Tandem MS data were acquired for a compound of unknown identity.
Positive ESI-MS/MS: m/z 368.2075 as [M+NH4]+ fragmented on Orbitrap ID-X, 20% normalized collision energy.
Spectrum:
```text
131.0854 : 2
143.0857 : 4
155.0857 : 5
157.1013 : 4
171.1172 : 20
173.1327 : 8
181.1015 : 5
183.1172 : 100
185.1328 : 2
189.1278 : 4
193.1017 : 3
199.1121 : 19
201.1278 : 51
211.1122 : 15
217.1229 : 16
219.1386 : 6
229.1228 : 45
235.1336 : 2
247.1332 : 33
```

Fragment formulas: 247.1332 C15H19O3+; 229.1228 C15H17O2+; 217.1229 C14H17O2+; 211.1122 C15H15O+; 201.1278 C14H17O+; 199.1121 C14H15O+; 183.1172 C14H15+; 173.1327 C13H17+
If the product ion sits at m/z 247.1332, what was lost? C4H11NO3
What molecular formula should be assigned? C19H26O6
Which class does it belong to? Prenol lipids / Terpene lactones
Natural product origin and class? Terpenoids; Sesquiterpenoids; Germacrane sesquiterpenoids
What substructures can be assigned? ester; lactone; alcohol
What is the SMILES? C=C(C)C(=O)OC1CC(CO)CCCC(CO)=CC2OC(=O)C(=C)C21
